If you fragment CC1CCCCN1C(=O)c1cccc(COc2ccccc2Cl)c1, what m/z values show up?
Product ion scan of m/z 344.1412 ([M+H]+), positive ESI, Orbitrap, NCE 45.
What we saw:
90.046 40
91.054 68
118.041 611
119.049 468
202.122 25
216.138 21
217.146 999
245.036 101
